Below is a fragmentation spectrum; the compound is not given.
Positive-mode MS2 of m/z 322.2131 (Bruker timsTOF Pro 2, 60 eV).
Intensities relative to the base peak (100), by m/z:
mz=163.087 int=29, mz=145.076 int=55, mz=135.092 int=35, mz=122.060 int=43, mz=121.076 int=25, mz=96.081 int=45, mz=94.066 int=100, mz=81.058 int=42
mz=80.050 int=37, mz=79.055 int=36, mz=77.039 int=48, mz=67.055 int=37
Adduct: [M+H]+
Formula: C17H27N3O3
Name: 6-(methoxymethyl)-2,2-dimethyl-4-[2-methyl-4-(propan-2-yl)pyrimidine-5-carbonyl]morpholine
Smiles: CC1(C)CN(C(=O)c2cnc(C)nc2C(C)C)CC(COC)O1
